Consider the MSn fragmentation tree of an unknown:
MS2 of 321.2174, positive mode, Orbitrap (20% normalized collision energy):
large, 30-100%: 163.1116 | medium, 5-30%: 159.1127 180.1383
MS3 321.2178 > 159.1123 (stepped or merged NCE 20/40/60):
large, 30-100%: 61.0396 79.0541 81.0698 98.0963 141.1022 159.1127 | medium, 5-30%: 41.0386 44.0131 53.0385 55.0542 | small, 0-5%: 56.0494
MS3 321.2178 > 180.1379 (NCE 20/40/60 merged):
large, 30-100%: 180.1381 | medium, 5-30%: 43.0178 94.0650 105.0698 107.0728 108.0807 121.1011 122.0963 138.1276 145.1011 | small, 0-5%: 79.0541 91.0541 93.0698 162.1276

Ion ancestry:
C18H29N2O3+ -(C11H14O)-> C7H15N2O2+
C18H29N2O3+ -(C7H11NO2)-> C11H18NO+
ADDUCT: [M+H]+
FORMULA: C18H28N2O3
SMILES: Cc1cc2c(o1)CC(C)(C)CC2NC(=O)NC1CCC(O)CC1
